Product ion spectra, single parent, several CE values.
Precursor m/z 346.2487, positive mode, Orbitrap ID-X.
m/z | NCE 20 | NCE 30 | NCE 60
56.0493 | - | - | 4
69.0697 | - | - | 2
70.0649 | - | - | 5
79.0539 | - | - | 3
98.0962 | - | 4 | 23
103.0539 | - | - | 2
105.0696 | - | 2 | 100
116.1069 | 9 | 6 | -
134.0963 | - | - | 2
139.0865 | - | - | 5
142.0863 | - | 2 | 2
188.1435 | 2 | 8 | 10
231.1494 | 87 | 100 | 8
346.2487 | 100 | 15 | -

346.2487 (C20H32N3O2+) is most intense at low collision energy but is overtaken by 105.0696 (C8H9+) at high collision energy.
Ionization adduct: [M+H]+. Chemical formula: C20H31N3O2. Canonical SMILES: C1CN(C(=O)NC2CCN(CCc3ccccc3)CC2)CC(C)(O)C1.
